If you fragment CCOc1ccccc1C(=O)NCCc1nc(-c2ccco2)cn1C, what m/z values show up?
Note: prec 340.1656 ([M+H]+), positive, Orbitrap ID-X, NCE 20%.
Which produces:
<moz>340.1648 175.0865 149.0595 322.1547</moz>
<h>100 33 9 3</h>
